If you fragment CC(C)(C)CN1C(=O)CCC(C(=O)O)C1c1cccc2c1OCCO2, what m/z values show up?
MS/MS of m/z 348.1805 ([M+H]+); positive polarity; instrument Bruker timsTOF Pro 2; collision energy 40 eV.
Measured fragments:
up to 5%: 88.112 [C5H14N+],165.055 [C9H9O3+],187.076 [C12H11O2+],189.091 [C12H13O2+] | 5 to 30%: 149.060 [C9H9O2+],175.076 [C11H11O2+],215.071 [C13H11O3+],243.065 [C14H11O4+] | over 30%: 201.055 [C12H9O3+]
CCS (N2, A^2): 179.4
